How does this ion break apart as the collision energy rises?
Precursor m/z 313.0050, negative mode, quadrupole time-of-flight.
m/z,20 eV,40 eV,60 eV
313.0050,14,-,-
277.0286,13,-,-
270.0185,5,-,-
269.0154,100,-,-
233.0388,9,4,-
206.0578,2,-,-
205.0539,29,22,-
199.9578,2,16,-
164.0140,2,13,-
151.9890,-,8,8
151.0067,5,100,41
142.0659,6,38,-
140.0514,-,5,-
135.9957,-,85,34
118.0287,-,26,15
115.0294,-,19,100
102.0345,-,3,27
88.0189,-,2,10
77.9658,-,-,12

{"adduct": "[M-H]-", "formula": "C12H11ClN2O4S", "smiles": "N#Cc1ccc(S(=O)(=O)N2CCC(C(=O)O)C2)c(Cl)c1"}
